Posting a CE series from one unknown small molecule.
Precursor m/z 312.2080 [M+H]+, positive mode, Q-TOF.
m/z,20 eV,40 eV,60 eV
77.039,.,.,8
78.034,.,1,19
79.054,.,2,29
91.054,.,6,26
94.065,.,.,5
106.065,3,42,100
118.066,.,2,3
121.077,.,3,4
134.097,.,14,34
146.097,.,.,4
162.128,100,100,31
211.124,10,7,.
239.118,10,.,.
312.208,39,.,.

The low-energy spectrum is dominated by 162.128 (C11H16N+), the high-energy spectrum by 106.065 (C7H8N+).
Q: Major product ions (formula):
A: 239.118 C15H15N2O+; 211.124 C14H15N2+; 162.128 C11H16N+; 134.097 C9H12N+; 106.065 C7H8N+; 91.054 C7H7+; 79.054 C6H7+; 78.034 C5H4N+
Q: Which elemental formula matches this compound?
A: C19H25N3O
Q: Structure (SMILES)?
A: CCN(CC)C(C(=O)NCCc1ccccn1)c1ccccc1
